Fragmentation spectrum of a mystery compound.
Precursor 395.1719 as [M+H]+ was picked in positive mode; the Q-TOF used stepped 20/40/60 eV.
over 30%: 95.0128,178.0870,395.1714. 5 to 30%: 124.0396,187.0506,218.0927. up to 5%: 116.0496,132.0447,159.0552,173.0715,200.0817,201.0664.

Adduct [M+H]+ -> M = 395.1719 - 1.0073 = 394.1646 Da
Searched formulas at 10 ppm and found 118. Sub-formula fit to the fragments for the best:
C14H22N10O2S -0.4 ppm, 100%
C21H22N4O4 +1.3 ppm, 100%
C18H23FN4O5 -1.6 ppm, 100%
C19H27N2O5P -2.9 ppm, 100%
Fragment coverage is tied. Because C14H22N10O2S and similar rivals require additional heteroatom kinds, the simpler C21H22N4O4 is chosen (+1.3 ppm; RDBE 13).
Reading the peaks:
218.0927 C11H12N3O2+, loss of C10H11NO2
187.0506 C10H7N2O2+, loss of C11H16N2O2
178.0870 C10H12NO2+, loss of C11H11N3O2
124.0396 C6H6NO2+, loss of C15H17N3O2
95.0128 C5H3O2+, loss of C16H20N4O2
On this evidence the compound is 6-cyclopropyl-N-[1-(furan-2-carbonyl)piperidin-4-yl]-3-methyl-[1,2]oxazolo[5,4-b]pyridine-4-carboxamide (C21H22N4O4), SMILES Cc1noc2nc(C3CC3)cc(C(=O)NC3CCN(C(=O)c4ccco4)CC3)c12.
